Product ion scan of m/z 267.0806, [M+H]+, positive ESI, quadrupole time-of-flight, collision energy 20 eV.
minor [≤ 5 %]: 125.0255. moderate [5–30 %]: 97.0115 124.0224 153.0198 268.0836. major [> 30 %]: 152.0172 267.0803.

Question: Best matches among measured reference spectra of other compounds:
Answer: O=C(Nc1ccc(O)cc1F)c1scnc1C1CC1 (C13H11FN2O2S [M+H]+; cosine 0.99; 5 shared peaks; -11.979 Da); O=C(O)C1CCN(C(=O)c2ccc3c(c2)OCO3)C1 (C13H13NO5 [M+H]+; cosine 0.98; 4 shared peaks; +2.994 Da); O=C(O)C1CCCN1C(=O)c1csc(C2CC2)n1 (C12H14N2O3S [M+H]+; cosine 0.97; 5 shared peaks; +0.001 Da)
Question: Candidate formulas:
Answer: C12H14N2O3S (+3.0 ppm), C9H12F2N2O5 (+7.1 ppm), C12H17ClF2S (+9.7 ppm); 33 CHNOPSFCl formulas within 10 ppm
Question: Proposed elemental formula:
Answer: C12H14N2O3S
Question: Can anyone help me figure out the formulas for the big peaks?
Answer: 152.0172 C7H6NOS+; 124.0224 C6H6NS+
Question: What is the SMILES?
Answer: O=C(O)CN(C(=O)c1scnc1C1CC1)C1CC1
Question: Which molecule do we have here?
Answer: 2-[N-cyclopropyl-1-(4-cyclopropyl-1,3-thiazol-5-yl)formamido]acetic acid
